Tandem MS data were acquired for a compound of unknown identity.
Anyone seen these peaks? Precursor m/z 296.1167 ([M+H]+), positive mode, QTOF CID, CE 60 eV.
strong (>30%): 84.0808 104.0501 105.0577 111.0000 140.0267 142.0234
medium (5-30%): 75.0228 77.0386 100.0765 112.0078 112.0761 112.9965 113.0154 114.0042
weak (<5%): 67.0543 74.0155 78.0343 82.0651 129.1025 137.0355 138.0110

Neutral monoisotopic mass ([M+H]+): 296.1167 - 1.0073 = 295.1094 Da
Of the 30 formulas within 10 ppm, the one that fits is C14H18ClN3O2 (+2.3 ppm, RDBE 7).
Assign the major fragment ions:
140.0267 C7H7ClN+, loss of C7H12N2O2
112.0761 C6H10NO+, loss of C8H9ClN2O
112.0078 C6H5Cl+, loss of C8H14N3O2
111.0000 C6H4Cl+, loss of C8H15N3O2
105.0577 C7H7N+, loss of C7H12ClN2O2
104.0501 C7H6N+, loss of C7H13ClN2O2
84.0808 C5H10N+, loss of C9H9ClN2O2; tetrahydropyridinium (piperidine type)
77.0386 C6H5+, loss of C8H14ClN3O2; phenyl
75.0228 C6H3+, loss of C8H16ClN3O2
Top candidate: 1-{2-[(4-chlorophenyl)amino]acetyl}piperidine-3-carboxamide, C14H18ClN3O2, SMILES NC(=O)C1CCCN(C(=O)CNc2ccc(Cl)cc2)C1
